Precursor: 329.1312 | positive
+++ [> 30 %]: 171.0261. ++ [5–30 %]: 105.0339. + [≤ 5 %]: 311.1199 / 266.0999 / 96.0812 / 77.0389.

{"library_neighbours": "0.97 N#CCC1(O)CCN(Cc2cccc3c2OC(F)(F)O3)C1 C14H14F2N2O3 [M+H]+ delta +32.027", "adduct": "[M+H]+", "formula": "C15H18F2N2O4", "fragments": "171.0261 C8H5F2O2+, 105.0339 C7H5O+", "groups": "amide, alcohol, tertiary amine, benzene ring, piperidine", "smiles": "NC(=O)CC1(O)CCCN(Cc2ccc3c(c2)OC(F)(F)O3)C1", "name": "2-{1-[(2,2-difluoro-1,3-dioxaindan-5-yl)methyl]-3-hydroxypiperidin-3-yl}acetamide", "instrument": "Bruker timsTOF Pro 2", "collision_energy": "40 eV", "ccs": "171.8"}
